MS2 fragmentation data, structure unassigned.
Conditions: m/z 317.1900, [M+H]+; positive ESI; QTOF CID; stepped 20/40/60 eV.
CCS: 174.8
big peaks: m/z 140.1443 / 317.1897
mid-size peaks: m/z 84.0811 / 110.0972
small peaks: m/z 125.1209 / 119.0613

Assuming [M+H]+, what neutral mass results? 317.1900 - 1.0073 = 316.1827 Da.
Of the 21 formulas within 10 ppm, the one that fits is C15H28N2O3S (+2.1 ppm, RDBE 3).
Annotated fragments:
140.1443 C9H18N+, loss of C6H11NO3S
125.1209 C8H15N+, loss of C7H14NO3S
110.0972 C7H12N+, loss of C8H17NO3S
84.0811 C5H10N+, loss of C10H19NO3S; tetrahydropyridinium (piperidine type)
Compound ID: N-(1,1-dioxo-1lambda6-thian-3-yl)-3-methyl-2-(piperidin-1-yl)butanamide; molecular formula C15H28N2O3S; SMILES CC(C)C(C(=O)NC1CCCS(=O)(=O)C1)N1CCCCC1
